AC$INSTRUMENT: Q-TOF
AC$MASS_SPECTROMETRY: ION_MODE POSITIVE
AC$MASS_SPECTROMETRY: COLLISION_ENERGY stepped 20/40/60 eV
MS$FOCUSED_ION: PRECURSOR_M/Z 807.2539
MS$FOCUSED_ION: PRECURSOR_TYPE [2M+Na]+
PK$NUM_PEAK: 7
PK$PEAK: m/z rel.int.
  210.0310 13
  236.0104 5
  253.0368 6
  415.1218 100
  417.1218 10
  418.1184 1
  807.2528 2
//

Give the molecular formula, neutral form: C18H21FN4O3S. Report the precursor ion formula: C36H42F2N8NaO6S2+. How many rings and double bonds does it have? 10. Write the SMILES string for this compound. COC(=O)CCc1nnc(NC(=O)NC2(c3ccc(F)cc3)CCCC2)s1.
